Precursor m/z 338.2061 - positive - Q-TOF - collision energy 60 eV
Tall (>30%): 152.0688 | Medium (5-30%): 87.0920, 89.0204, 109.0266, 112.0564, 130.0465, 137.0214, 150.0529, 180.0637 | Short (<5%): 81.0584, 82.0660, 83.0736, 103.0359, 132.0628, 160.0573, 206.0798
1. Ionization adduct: [M+H]+
2. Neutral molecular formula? C15H26F3N3O2
3. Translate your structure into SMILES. CN1CC(C(=O)N2CCN(C(C)(C)CO)CC2)C(C(F)(F)F)C1
